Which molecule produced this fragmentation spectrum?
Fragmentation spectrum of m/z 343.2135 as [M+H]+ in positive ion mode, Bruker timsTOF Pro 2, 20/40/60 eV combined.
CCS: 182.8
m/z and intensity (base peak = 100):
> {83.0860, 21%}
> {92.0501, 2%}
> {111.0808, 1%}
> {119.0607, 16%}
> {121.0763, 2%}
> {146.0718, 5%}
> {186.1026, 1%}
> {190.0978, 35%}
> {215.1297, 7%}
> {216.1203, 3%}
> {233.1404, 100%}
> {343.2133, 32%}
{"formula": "C19H26N4O2", "smiles": "O=C(c1ccnc(C2CC2)n1)N1CCN(C(=O)C2CCCCC2)CC1"}
